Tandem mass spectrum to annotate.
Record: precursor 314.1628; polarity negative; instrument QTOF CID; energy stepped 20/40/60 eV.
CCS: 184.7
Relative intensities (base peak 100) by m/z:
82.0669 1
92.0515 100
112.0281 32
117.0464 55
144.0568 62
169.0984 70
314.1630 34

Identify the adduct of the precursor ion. [M-H]-. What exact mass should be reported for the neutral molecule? 315.1695. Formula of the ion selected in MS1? C16H20N5O2-. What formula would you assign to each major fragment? 169.0984 C8H13N2O2-; 144.0568 C8H6N3-; 92.0515 C6H6N-. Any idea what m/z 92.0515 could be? C6H6N-. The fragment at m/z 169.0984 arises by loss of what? C8H7N3. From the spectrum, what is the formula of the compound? C16H21N5O2. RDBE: 9. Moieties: amide, benzene ring. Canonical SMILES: CNC(=O)C(CC(C)C)NC(=O)c1cnn(-c2ccccc2)n1.
